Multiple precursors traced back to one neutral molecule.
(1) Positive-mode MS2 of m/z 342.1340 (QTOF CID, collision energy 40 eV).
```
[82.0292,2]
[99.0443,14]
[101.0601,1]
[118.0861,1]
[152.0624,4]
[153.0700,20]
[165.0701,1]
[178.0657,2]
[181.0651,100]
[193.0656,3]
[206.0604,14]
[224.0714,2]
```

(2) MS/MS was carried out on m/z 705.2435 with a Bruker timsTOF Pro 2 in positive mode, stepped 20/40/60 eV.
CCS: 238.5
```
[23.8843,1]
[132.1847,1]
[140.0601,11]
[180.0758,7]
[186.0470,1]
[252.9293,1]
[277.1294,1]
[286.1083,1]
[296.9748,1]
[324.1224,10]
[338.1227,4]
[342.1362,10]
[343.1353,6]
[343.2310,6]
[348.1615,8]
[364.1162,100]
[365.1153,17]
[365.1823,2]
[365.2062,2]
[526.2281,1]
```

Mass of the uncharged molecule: 341.1267 from 342.1340 as [M+H]+; 341.1271 from 705.2435 as [2M+Na]+.
formula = C19H19NO5
fragments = from the [M+H]+ precursor, 206.0604 C14H8NO+, 181.0651 C13H9O+, 153.0700 C12H9+, 152.0624 C12H8+, 99.0443 C5H7O2+
smiles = O=C(O)c1ccccc1-c1ccccc1C(=O)NCC1COCCO1
